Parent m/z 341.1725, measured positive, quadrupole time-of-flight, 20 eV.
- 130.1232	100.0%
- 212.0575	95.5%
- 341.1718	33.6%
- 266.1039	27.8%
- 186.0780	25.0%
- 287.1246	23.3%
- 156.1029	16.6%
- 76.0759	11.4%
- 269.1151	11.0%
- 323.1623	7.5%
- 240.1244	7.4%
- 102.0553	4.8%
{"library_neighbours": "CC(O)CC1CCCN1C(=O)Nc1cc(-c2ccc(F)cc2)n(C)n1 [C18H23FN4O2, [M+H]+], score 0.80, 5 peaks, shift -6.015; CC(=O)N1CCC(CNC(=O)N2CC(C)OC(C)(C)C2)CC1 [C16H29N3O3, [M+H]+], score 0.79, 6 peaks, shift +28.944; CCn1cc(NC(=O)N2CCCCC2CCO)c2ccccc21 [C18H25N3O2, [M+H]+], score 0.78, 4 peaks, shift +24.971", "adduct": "[M+H]+", "candidate_formulas": "C14H29FN2O2S2 (-0.7 ppm), C17H20N6O2 (+1.3 ppm), C10H25N6O5P (+8.3 ppm); 48 CHNOPSFCl formulas within 10 ppm", "formula": "C17H20N6O2", "fragments": "287.1246 C13H15N6O2+, 266.1039 C14H12N5O+, 212.0575 C10H6N5O+, 186.0780 C9H8N5+, 130.1232 C7H16NO+", "smiles": "N(CCCO)(C(=O)Nc1cnn(-c2ncccc2C#N)c1)C1CCC1"}
